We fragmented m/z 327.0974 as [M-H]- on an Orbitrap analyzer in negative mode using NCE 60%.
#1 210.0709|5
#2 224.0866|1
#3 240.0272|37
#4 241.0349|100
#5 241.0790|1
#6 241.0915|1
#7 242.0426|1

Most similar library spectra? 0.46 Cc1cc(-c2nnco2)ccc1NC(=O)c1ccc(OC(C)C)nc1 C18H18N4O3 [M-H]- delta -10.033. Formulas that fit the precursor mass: C18H17FN2OS (+0.3 ppm), C13H20F3O4P (-1.4 ppm), C10H21FN4O3S2 (+2.3 ppm), C15H18F2N2O2S (-3.1 ppm), C9H17F5N2O5 (-3.3 ppm); 33 CHNOPSFCl formulas within 5 ppm. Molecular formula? C18H17FN2OS. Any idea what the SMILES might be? CC(=O)NCCSc1c(-c2ccc(F)cc2)[nH]c2ccccc12. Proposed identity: N-[2-[[2-(4-fluorophenyl)-1H-indol-3-yl]sulfanyl]ethyl]acetamide.
